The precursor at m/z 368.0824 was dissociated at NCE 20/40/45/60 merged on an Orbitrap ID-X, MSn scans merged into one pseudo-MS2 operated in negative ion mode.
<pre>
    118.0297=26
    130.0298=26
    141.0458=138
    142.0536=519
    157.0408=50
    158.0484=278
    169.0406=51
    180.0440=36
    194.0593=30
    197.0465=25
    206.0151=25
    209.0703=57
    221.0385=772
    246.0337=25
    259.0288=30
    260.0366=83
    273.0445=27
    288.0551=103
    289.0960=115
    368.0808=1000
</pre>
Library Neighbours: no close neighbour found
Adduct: [M-H]-
Neutral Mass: 369.0896
Candidate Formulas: C17H15N5O3S (+0.3 ppm), C15H9F2N9O (-0.4 ppm), C13H19F3N3O2PS (+2.5 ppm), C10H18F3NO10 (+3.8 ppm); 62 CHNOPSFCl formulas within 5 ppm
Formula: C17H15N5O3S
Fragments: 289.0960 C16H11N5O-; 288.0551 C12H10N5O2S-
Class: Organoheterocyclic compounds > Triazolopyrimidines
Smiles: c1ccc(CNc2ncc(-c3ccc(S(C)(=O)=O)cc3)c3nncn23)o1
